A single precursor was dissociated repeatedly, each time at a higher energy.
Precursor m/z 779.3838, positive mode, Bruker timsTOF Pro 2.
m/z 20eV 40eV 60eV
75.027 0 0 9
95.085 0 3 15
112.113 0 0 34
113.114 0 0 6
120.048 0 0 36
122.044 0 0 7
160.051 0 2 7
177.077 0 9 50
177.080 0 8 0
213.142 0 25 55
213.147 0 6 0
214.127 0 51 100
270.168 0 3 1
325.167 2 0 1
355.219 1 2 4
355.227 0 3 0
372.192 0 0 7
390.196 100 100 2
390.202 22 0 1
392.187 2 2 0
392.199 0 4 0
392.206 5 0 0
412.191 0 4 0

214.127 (C11H20NOS+) becomes the base peak at high energy, while 390.196 (C19H28N5O2S+) holds that role at low energy.
adduct: [2M+H]+
fragments: 390.196 C19H28N5O2S+; 214.127 C11H20NOS+; 177.077 C8H9N4O+; 120.048 C4H10NOS+; 112.113 C7H14N+; 95.085 C7H11+
formula: C19H27N5O2S
name: 3-methyl-N-({1-[2-(methylsulfanyl)propanamido]cyclohexyl}methyl)-3H-imidazo[4,5-b]pyridine-6-carboxamide
smiles: C(NC(=O)c1cnc2c(c1)ncn2C)C1(NC(=O)C(C)SC)CCCCC1
